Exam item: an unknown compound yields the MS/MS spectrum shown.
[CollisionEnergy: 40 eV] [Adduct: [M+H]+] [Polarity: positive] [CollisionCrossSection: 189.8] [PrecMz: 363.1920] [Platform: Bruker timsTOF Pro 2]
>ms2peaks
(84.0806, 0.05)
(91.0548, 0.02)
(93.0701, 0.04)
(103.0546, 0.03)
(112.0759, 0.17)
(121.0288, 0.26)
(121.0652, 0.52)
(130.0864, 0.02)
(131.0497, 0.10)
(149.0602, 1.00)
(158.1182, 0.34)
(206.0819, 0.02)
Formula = C19H26N2O5
Smiles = CCOC(=O)C1CCN(C(=O)CNC(=O)c2ccccc2OCC)CC1
